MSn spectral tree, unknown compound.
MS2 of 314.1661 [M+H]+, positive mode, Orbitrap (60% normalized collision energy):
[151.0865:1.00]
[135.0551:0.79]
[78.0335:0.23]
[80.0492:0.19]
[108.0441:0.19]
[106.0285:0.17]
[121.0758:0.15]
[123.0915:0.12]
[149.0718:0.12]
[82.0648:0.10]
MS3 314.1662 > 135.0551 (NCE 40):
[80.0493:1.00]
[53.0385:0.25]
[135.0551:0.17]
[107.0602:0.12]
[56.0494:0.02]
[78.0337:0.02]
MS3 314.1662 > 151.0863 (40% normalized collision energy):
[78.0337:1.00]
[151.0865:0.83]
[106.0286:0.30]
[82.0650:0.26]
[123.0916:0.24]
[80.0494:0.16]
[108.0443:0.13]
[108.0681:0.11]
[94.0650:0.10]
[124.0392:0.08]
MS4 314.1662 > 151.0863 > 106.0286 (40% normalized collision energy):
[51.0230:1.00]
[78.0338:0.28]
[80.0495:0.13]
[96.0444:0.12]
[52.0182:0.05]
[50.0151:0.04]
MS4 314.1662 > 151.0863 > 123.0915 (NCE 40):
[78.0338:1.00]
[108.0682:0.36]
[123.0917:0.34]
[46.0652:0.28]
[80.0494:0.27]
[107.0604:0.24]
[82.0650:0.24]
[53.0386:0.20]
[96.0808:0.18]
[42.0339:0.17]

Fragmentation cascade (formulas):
C18H21FN3O+ -(C11H14FN)-> C7H7N2O+
C18H21FN3O+ -(C10H10FN)-> C8H11N2O+ -(C2H7N)-> C6H4NO+
C18H21FN3O+ -(C10H10FN)-> C8H11N2O+ -(CO)-> C7H11N2+
1. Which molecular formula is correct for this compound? C18H20FN3O
2. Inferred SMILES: c1cc(C(=O)N2CCC(c3ccccc3F)C2)cnc1N(C)C
